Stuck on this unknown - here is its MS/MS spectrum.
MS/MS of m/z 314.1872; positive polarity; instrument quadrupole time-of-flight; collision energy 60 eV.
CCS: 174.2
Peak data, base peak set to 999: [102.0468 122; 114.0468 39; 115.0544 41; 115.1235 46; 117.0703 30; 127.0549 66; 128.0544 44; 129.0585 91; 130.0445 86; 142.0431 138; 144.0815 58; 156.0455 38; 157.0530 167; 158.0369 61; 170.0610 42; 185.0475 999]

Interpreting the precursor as [M+H]+ gives M = 314.1872 - 1.0073, i.e. 313.1799 Da.
Tolerance 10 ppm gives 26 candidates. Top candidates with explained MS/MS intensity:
C18H23N3O2 +2.9 ppm, 87%
C8H21F2N9O2 +4.1 ppm, 33%
C10H27N5O4S +4.9 ppm, 53%
C13H24ClN7 +5.6 ppm, 79%
C13H23F4N3O +7.0 ppm, 61%
Result: C18H23N3O2 explains the most MS/MS signal at +2.9 ppm, RDBE 9.
With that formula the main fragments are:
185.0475 C11H7NO2+, loss of C7H17N2
170.0610 C11H8NO+, loss of C7H16N2O
157.0530 C10H7NO+, loss of C8H17N2O
156.0455 C10H6NO+, loss of C8H18N2O
144.0815 C10H10N+, loss of C8H14N2O2
142.0431 C10H6O+, loss of C8H18N3O
129.0585 C9H7N+, loss of C9H17N2O2
127.0549 C10H7+, loss of C8H17N3O2
115.1235 C6H15N2+, loss of C12H9NO2
Fragments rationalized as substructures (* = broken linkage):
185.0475 *Oc1ccccc1-c1c[nH]cc1C(*)=O
170.0610 *c1c[nH]cc1-c1ccccc1OC
157.0530 *Oc1ccccc1-c1c[nH]cc1*
156.0455 *Oc1ccccc1-c1c[nH]cc1*
On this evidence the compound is 1-[4-(2-methoxyphenyl)-1H-pyrrole-3-carbonyl]-2,4-dimethylpiperazine (C18H23N3O2), SMILES COc1ccccc1-c1c[nH]cc1C(=O)N1CCN(C)CC1C.
